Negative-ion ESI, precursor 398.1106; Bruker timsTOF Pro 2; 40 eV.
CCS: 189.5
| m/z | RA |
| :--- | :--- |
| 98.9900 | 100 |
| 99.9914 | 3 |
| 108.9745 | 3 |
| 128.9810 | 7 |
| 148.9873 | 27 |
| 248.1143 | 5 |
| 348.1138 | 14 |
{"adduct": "[M-H]-", "formula": "C16H19F2N5O3S", "fragments": "348.1138 C15H18N5O3S-, 248.1143 C11H14N5O2-, 148.9873 C5H3F2OS-, 128.9810 C5H2FOS-, 108.9745 C5HOS-", "smiles": "O=C(Nc1ncn(CC(=O)N2CCCCCC2)n1)c1sccc1OC(F)F"}
